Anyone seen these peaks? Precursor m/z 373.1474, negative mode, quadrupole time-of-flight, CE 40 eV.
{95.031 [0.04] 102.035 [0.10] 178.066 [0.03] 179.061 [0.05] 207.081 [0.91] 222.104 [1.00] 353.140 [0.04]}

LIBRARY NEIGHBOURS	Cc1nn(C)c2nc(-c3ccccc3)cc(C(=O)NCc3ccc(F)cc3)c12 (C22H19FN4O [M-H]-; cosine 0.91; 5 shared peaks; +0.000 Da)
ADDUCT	[M-H]-
FORMULA	C22H19FN4O
FRAGMENTS	353.140 C22H17N4O-; 222.104 C14H12N3-; 102.035 C7H4N-; 95.031 C6H4F-
NEUTRAL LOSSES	FH (hydrogen fluoride) to 353.140
RDBE	15
GROUPS	amide, benzene ring, pyridine, pyrazole, aryl fluoride
SMILES	Cc1nn(C)c2nc(-c3ccccc3)cc(C(=O)NCc3ccccc3F)c12
